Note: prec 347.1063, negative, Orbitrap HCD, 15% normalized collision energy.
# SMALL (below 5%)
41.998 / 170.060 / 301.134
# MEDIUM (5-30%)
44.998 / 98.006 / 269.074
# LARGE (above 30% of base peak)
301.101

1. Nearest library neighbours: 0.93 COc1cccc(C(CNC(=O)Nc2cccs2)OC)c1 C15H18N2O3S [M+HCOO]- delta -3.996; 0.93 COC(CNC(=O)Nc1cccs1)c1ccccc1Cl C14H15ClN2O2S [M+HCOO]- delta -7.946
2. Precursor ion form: [M+HCOO]-
3. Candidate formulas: C13H22ClF3S (-0.6 ppm), C16H18N2O2S (-2.7 ppm), C8H20ClFN6OS (-3.6 ppm); 25 CHNOPSFCl formulas within 5 ppm
4. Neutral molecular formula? C16H18N2O2S
5. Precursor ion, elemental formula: C17H19N2O4S-
6. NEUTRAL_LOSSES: CH2O2 (formic acid from the adduct) to 301.101
7. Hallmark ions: 41.998 = cyanate
8. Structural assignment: c1ccc(NC(=O)NCC2(OC)Cc3ccccc3C2)s1
